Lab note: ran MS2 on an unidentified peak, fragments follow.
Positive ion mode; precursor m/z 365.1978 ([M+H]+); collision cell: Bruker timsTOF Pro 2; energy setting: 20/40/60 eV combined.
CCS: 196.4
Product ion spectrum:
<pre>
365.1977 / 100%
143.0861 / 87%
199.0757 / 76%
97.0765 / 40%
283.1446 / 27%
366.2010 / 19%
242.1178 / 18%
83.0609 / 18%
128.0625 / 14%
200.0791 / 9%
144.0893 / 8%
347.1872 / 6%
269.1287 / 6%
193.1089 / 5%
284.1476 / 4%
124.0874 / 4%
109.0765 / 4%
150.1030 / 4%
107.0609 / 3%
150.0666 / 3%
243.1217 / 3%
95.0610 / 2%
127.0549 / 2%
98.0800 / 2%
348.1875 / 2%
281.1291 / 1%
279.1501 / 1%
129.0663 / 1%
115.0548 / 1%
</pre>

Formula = C21H24N4O2
Smiles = CCc1ccc(-c2ccc(C(=O)N3CCNCC3c3nccn3C)o2)cc1
